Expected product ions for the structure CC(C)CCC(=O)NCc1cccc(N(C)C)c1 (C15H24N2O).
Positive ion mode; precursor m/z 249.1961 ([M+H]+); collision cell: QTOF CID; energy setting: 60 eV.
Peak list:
DOMINANT, >30% at m/z 93.0578 108.0812 91.0548 135.0926 134.0969 118.0658 106.0655.
INTERMEDIATE, 5-30% at m/z 77.0389 120.0814 119.0728 79.0546 133.0889 132.0813 65.0390 117.0583 105.0702.
CCS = 168.2
